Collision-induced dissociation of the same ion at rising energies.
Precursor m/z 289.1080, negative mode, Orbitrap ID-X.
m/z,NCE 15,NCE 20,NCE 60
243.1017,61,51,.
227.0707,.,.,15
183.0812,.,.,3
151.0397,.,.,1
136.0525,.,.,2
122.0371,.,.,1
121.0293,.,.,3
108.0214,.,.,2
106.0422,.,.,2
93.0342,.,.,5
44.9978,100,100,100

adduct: [M+HCOO]-
fragments: 243.1017 C15H15O3-, 227.0707 C14H11O3-
formula: C15H16O3
np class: Shikimates and Phenylpropanoids > Stilbenoids > Monomeric stilbenes
smiles: COc1cc(O)cc(CCc2cccc(O)c2)c1
name: batatasin III
